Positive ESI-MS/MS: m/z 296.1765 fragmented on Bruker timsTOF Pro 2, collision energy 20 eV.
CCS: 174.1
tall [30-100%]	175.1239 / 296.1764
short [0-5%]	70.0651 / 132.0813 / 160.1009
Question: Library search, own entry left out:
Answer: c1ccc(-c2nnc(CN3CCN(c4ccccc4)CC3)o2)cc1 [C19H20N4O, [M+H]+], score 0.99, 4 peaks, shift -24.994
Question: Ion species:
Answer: [M+H]+
Question: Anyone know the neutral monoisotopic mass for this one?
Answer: 295.1685
Question: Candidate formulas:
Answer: C18H21N3O (+2.6 ppm), C8H22FN9S (-3.6 ppm), C17H26ClNO (-3.6 ppm), C12H23F2N3O3 (-5.2 ppm), C14H27ClFNO2 (-7.5 ppm); 14 CHNOPSFCl formulas within 10 ppm
Question: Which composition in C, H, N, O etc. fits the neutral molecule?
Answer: C18H21N3O
Question: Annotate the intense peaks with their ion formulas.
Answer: 175.1239 C11H15N2+; 132.0813 C9H10N+
Question: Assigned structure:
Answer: c1cccc(N2CCN(CC(=O)Nc3ccccc3)CC2)c1
